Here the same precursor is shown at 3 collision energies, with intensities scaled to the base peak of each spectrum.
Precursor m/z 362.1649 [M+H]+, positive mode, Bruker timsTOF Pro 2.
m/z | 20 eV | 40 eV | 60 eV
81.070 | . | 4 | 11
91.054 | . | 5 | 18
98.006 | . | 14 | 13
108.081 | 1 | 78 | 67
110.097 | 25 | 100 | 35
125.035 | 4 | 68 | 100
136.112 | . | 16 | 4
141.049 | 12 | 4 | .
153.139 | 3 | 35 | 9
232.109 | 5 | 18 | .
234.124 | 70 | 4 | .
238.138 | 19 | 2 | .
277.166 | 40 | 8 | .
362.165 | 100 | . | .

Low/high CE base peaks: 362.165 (C17H24N5O2S+) / 125.035 (C5H5N2O2+).
Question: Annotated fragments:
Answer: 277.166 C14H21N4O2+, 238.138 C12H20N3S+, 234.124 C12H16N3O2+, 232.109 C12H14N3O2+, 153.139 C9H17N2+, 141.049 C6H9N2S+, 136.112 C9H14N+, 125.035 C5H5N2O2+
Question: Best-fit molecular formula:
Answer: C17H23N5O2S
Question: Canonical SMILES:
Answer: Oc1c(C)n[nH]c1C(=O)N1CCC2(CC1)CC2N(C)Cc1nccs1
